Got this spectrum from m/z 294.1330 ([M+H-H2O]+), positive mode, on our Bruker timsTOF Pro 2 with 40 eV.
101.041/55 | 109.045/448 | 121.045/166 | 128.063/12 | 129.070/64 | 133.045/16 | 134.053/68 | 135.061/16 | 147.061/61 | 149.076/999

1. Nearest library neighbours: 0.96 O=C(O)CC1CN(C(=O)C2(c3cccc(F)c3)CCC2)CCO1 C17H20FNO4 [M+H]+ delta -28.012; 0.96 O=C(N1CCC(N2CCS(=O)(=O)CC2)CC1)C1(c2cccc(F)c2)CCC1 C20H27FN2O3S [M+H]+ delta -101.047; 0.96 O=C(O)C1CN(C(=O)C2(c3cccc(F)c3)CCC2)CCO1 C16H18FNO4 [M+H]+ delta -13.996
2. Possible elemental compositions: C10H22ClN5O4 (+0.8 ppm), C16H22FNO2S (+2.4 ppm), C11H18ClN9 (-3.5 ppm); 26 CHNOPSFCl formulas within 10 ppm
3. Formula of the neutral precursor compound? C16H22FNO2S
4. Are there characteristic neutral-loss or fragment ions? 109.045 = fluorobenzyl
5. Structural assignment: C1CCC1(C(=O)NCC(C)(O)CSC)c1cccc(F)c1
